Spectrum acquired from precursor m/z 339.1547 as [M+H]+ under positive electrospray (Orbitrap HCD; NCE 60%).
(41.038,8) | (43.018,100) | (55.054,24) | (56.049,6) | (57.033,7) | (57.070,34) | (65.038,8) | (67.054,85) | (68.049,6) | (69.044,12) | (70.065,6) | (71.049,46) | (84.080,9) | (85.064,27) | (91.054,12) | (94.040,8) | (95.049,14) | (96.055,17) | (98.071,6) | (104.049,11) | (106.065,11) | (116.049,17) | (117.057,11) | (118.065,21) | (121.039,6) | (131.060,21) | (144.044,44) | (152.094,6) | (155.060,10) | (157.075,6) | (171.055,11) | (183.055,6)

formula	C17H18N6O2
groups	amide, benzene ring, pyrazole
smiles	O=C(Nc1cnn(CC2CCCO2)c1)c1cn(-c2ccccc2)nn1
